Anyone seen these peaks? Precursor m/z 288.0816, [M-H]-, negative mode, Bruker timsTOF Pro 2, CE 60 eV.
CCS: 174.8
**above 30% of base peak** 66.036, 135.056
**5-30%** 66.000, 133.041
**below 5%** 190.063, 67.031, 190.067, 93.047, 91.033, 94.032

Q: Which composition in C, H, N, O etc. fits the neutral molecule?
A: C14H15N3O2S
Q: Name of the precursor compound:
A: 2-cyclopropyl-6-oxo-N-[2-(thiophen-3-yl)ethyl]-1,6-dihydropyrimidine-4-carboxamide
Q: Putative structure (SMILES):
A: c1sccc1CCNC(=O)c1cc(=O)[nH]c(C2CC2)n1
